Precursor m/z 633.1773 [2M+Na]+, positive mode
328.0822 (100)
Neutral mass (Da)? 305.0946. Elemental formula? C13H15N5O2S. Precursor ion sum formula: C26H30N10NaO4S2+. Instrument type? Bruker timsTOF Pro 2. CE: 20/40/60 eV combined. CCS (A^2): 255.5.
